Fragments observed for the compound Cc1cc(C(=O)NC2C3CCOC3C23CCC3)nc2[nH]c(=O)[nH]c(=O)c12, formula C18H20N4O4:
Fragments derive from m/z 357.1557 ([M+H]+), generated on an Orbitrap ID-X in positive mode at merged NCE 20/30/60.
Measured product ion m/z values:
Intense (over 30%): [137.096 67.054 79.054 204.040 91.054]
Moderate (5 to 30%): [357.155 81.070 107.085 93.070 109.064 109.101 95.049 95.085 55.054 186.030 119.085]
